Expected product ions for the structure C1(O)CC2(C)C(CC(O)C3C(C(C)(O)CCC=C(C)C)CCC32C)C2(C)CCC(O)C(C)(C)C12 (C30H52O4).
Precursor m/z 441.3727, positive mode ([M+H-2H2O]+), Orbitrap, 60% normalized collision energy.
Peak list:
s (over 30%): [81.0696 [C6H9+]; 93.0697 [C7H9+]; 95.0853 [C7H11+]; 107.0853 [C8H11+]; 109.1010 [C8H13+]; 119.0854 [C9H11+]; 123.1167 [C9H15+]; 147.1169 [C11H15+]]
